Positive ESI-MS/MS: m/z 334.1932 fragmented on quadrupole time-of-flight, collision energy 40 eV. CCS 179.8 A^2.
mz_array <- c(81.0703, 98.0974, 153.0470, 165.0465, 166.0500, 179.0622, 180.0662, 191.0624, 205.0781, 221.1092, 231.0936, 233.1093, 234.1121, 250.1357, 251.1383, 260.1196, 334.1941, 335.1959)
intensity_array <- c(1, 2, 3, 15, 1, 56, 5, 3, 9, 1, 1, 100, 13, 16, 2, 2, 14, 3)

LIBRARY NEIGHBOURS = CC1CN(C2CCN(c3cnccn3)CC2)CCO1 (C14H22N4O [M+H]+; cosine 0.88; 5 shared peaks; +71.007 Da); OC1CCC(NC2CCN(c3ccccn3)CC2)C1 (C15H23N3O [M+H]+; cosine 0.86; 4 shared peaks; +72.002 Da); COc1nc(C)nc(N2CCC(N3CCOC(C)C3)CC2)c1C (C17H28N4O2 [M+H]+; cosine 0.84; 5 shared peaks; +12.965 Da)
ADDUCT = [M+H]+
CANDIDATE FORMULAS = C15H25F2N3O3 (-1.4 ppm), C18H24FN3O2 (+2.0 ppm), C17H29ClFNO2 (-3.5 ppm), C13H24F5N3O (+5.9 ppm); 26 CHNOPSFCl formulas within 10 ppm
FORMULA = C18H24FN3O2
FRAGMENTS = 250.1357 C13H17FN3O+; 233.1093 C13H14FN2O+; 205.0781 C11H10FN2O+; 191.0624 C10H8FN2O+; 179.0622 C9H8FN2O+; 165.0465 C8H6FN2O+
SMILES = CC(C)(C)C(=O)NCC1CCCN(c2nc3ccc(F)cc3o2)C1
NAME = N-{[1-(6-fluoro-1,3-benzoxazol-2-yl)piperidin-3-yl]methyl}-2,2-dimethylpropanamide
